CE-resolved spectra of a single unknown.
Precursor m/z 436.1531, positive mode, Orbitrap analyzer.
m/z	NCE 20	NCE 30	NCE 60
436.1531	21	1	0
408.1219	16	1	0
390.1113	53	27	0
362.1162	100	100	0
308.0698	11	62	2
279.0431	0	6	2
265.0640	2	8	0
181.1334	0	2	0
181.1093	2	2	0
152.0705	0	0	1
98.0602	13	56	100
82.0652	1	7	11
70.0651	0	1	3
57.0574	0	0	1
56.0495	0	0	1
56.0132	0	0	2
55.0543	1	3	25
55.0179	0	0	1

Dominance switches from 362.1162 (C17H20N3O4S+) to 98.0602 (C5H8NO+) across the collision energy range.
{"adduct": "[M+H]+", "fragments": "408.1219 C18H22N3O6S+; 390.1113 C18H20N3O5S+; 362.1162 C17H20N3O4S+; 308.0698 C13H14N3O4S+; 98.0602 C5H8NO+; 82.0652 C5H8N+; 55.0543 C4H7+", "formula": "C20H25N3O6S", "smiles": "c1cc(S(=O)(=O)N2CCC(C(=O)OCC)CC2)cc2c(C(=O)N3CCCC3)noc12", "name": "ETHYL 1-{[3-(PYRROLIDINE-1-CARBONYL)-1,2-BENZOXAZOL-5-YL]SULFONYL}PIPERIDINE-4-CARBOXYLATE"}
